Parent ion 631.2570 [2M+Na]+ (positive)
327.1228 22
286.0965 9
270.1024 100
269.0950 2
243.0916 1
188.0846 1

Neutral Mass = 304.1336
Formula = C15H17FN4O2
Fragments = 327.1228 C15H17FN4NaO2+
Name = 3-(3-fluorophenyl)-N-[(4-methyl-1,2,5-oxadiazol-3-yl)methyl]pyrrolidine-1-carboxamide
Smiles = Cc1nonc1CNC(=O)N1CCC(c2cccc(F)c2)C1
Instrument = Bruker timsTOF Pro 2
Collision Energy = 60 eV
Ccs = 239.3
